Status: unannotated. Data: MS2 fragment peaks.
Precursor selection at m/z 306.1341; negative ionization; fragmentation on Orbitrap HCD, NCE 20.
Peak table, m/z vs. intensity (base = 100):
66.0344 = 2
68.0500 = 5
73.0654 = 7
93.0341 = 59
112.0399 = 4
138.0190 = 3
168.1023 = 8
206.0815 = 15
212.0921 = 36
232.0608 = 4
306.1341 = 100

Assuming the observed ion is [M-H]-, M is 306.1341 + 1.0073 = 307.1414 Da.
How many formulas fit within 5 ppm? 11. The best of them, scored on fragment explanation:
C10H22N5O4P +1.4 ppm, 100%
C16H21NO5 -1.9 ppm, 100%
C9H18FN7O4 +3.1 ppm, 100%
Result: C16H21NO5 (-1.9 ppm, RDBE 7). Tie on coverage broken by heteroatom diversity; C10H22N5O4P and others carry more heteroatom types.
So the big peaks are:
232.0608 C12H10NO4-, loss of C4H10O
212.0921 C10H14NO4-, loss of C6H6O
206.0815 C11H12NO3-, loss of C5H8O2 (Boc group as isobutene + CO2)
168.1023 C9H14NO2-, loss of C7H6O3
93.0341 C6H5O-, loss of C10H15NO4
73.0654 C4H9O-, loss of C12H11NO4
68.0500 C4H6N-, loss of C12H14O5
For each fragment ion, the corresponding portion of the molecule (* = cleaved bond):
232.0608 *C(=O)N1CC(Oc2ccccc2)CC1C(=O)O
212.0921 *C1CC(C(=O)O)N(C(=O)OC(C)(C)C)C1
206.0815 *N1CC(Oc2ccccc2)CC1C(=O)O
168.1023 *C1CC(*)N(C(=O)OC(C)(C)C)C1
Taken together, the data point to CC(C)(C)OC(=O)N1CC(Oc2ccccc2)CC1C(=O)O (C16H21NO5).
